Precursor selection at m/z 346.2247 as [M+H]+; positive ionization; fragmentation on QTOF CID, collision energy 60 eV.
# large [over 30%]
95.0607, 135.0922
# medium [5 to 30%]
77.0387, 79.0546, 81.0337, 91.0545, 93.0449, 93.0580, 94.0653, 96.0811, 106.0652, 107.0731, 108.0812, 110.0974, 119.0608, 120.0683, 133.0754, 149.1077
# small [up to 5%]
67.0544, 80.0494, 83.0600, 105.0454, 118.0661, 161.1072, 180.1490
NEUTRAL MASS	345.2165
FORMULA	C18H27N5O2
FRAGMENTS	135.0922 C8H11N2+; 120.0683 C7H8N2+; 119.0608 C7H7N2+; 110.0974 C7H12N+; 108.0812 C7H10N+; 107.0731 C7H9N+; 95.0607 C5H7N2+; 94.0653 C6H8N+
RDBE	8
NAME	3-[(furan-3-yl)methyl]-1-methyl-1-{[(2R,3S)-1-methyl-2-(1-methyl-1H-pyrazol-4-yl)piperidin-3-yl]methyl}urea
SMILES	CN(CC1CCCN(C)C1c1cnn(C)c1)C(=O)NCc1ccoc1
